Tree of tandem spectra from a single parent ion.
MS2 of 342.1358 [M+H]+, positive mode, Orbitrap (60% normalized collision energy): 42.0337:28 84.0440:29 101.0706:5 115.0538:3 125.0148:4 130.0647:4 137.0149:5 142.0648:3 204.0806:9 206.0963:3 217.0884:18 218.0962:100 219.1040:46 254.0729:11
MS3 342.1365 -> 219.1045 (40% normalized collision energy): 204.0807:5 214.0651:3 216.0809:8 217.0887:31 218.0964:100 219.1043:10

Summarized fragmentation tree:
C19H21ClN3O+ -(C3H8ClN2O)-> C16H13N+
Elemental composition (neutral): C19H20ClN3O
Annotation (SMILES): NC(=O)CCNCC(c1ccccc1Cl)c1c[nH]c2ccccc12
